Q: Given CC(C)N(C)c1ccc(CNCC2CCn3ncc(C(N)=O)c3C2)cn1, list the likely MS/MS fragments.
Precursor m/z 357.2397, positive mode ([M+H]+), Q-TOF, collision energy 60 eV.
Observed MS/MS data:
peak_mz;norm. int.
80.050;0.03
92.050;0.03
93.058;0.15
94.066;0.14
105.045;0.05
106.053;0.03
121.077;1.00
163.124;0.05
Collision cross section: 182.5
